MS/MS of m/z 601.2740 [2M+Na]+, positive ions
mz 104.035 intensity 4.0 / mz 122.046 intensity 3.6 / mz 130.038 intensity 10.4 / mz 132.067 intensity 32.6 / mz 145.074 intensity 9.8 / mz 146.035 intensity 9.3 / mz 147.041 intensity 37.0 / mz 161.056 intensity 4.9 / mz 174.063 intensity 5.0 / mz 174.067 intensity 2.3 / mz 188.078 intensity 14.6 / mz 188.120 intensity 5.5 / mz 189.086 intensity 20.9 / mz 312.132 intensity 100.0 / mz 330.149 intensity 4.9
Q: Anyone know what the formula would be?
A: C15H19N3O3
Q: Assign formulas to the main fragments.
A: 312.132 C15H19N3NaO3+; 146.035 C7H4N3O+; 130.038 C5H5N3Na+
Q: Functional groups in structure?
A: amide, methoxy, benzene ring, pyrazole
Q: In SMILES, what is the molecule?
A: O=C(NCC(C)Oc1ccc(OC)cc1)c1cc(C)n[nH]1
Q: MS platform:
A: Bruker timsTOF Pro 2
Q: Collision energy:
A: 60 eV
Q: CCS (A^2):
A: 242.9
